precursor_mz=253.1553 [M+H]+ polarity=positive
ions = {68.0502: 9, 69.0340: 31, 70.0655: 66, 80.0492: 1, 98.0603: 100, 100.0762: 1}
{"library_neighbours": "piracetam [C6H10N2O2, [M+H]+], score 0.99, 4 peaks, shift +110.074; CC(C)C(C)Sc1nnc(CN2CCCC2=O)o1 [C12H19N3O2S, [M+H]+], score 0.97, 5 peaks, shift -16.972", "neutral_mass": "252.1474", "formula": "C13H20N2O3", "fragments": "98.0603 C5H8NO+; 70.0655 C4H8N+; 69.0340 C4H5O+; 68.0502 C4H6N+", "rdbe": "5", "smiles": "O=C1CCCN1CC(=O)N1CCOCC2(CC2)C1", "instrument": "Bruker timsTOF Pro 2", "collision_energy": "60 eV"}
